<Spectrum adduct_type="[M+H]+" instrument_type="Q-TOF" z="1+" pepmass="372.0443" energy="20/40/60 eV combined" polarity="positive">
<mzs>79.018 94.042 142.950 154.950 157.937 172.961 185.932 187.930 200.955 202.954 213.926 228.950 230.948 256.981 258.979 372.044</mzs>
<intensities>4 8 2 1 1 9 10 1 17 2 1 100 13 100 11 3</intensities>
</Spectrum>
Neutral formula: C15H18BrNO5. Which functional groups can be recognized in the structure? carboxylic acid, amide, methoxy, benzene ring, pyrrolidine, aryl bromide. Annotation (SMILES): CCOc1c(Br)cc(C(=O)N2CCCC2C(=O)O)cc1OC.
